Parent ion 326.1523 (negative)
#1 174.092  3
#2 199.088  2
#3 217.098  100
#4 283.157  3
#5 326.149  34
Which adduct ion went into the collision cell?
[M-H]-
Predicted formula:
C18H21N3O3
Assign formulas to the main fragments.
217.098 C12H13N2O2-, 174.092 C11H12NO-
Structure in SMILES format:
Cc1noc(C)c1CNC(=O)c1ccccc1N(C)C(=O)C1CC1
Compound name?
N-[(3,5-dimethyl-1,2-oxazol-4-yl)methyl]-2-(N-methylcyclopropaneamido)benzamide
Which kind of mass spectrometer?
Bruker timsTOF Pro 2
Energy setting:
20 eV
Collision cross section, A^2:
186.5
